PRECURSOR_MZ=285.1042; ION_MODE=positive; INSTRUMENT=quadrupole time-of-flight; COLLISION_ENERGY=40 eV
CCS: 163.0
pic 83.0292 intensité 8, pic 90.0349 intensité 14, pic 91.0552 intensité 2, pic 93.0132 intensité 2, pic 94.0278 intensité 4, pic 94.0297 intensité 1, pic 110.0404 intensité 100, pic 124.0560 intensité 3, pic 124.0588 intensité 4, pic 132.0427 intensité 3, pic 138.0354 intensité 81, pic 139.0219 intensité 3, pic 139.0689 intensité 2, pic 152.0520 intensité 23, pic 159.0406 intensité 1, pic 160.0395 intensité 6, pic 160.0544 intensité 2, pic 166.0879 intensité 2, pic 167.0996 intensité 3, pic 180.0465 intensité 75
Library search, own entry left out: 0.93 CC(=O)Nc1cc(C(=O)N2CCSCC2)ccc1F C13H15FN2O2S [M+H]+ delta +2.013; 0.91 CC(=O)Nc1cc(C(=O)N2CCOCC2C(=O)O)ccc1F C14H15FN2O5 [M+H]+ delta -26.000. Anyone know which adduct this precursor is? [M+H-CH3OH]+. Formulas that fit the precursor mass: C17H17FN2O3 (+2.6 ppm), C14H22Cl2N4 (+3.1 ppm), C15H19F3N2S (+3.3 ppm), C12H23F2O5P (-6.3 ppm), C14H21FN2O3S (-8.1 ppm); 53 CHNOPSFCl formulas within 10 ppm. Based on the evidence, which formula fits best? C17H17FN2O3. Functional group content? amide; methoxy; benzene ring; aryl fluoride. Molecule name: 3-acetamido-4-fluoro-N-[4-(methoxymethyl)phenyl]benzamide. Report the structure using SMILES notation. COCc1ccc(NC(=O)c2ccc(F)c(NC(C)=O)c2)cc1.
